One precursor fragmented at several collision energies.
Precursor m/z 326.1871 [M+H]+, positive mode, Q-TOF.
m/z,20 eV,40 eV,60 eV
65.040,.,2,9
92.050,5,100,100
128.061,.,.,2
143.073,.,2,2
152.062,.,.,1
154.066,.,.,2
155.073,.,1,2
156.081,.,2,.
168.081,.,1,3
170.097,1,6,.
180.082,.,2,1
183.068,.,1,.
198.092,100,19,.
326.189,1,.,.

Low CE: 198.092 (C13H12NO+) most intense. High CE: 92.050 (C6H6N+) most intense.
{"formula": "C19H23N3O2", "smiles": "O=C1NCCCCC1NCc1ccc(OCc2ccncc2)cc1"}
